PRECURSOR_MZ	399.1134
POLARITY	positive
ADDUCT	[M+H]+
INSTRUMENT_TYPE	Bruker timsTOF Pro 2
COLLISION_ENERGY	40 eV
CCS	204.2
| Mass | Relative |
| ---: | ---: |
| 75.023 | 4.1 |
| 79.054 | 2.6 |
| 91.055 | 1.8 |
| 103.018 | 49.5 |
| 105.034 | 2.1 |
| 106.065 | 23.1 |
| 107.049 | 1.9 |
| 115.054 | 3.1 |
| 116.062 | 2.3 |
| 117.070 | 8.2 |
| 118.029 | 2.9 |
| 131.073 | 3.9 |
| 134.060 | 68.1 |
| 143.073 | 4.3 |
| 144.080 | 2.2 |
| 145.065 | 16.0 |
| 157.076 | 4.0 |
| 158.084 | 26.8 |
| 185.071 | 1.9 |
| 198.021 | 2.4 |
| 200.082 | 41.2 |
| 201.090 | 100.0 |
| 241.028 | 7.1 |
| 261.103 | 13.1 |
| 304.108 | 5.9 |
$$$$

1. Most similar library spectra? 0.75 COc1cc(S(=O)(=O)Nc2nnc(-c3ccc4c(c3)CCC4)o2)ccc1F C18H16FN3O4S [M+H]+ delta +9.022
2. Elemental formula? C19H18N4O4S
3. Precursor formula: C19H19N4O4S+
4. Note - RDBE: 13
5. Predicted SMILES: CNC(=O)c1ccc(S(=O)(=O)Nc2nnc(-c3ccc4c(c3)CCC4)o2)cc1
